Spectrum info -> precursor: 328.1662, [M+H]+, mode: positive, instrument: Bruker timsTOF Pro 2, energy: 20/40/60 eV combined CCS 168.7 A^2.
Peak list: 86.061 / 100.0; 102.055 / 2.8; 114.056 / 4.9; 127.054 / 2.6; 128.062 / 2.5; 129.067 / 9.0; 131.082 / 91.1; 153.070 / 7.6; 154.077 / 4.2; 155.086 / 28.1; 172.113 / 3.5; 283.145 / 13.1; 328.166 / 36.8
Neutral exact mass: 327.1583. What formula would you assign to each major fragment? 155.086 C12H11+, 131.082 C5H11N2O2+, 86.061 C4H8NO+. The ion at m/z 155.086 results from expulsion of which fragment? C6H11N3O3. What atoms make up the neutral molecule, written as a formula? C18H21N3O3. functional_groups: amide, urea, benzene ring, morpholine. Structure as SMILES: NC(=O)C1CN(C(=O)NCCc2cccc3ccccc23)CCO1.
